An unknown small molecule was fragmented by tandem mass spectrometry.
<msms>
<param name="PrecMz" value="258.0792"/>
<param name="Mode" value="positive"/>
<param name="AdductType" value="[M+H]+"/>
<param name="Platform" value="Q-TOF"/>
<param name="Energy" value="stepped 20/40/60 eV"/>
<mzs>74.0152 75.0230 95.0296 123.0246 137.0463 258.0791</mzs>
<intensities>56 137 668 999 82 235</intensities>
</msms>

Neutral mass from [M+H]+: 258.0792 - 1.0073 = 257.0719 Da.
23 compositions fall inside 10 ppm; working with C12H8FN5O (+2.5 ppm; RDBE 11).
Annotated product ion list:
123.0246 C7H4FO+, loss of C5H5N5
95.0296 C6H4F+, loss of C6H5N5O
75.0230 C6H3+, loss of C6H6FN5O
The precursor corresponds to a C12H8FN5O species with structure O=C(Nc1ccnc2ncnn12)c1ccc(F)cc1.
